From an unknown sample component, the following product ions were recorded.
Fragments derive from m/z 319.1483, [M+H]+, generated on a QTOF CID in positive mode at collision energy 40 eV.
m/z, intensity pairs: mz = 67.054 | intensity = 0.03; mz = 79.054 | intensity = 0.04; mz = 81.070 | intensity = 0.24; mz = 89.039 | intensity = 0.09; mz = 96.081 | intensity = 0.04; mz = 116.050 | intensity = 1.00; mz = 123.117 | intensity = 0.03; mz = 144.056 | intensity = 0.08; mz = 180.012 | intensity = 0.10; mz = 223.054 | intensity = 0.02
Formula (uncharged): C17H22N2O2S
What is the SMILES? Cc1ccc(C#N)cc1S(=O)(=O)N1C(C)CC2CCCCC21
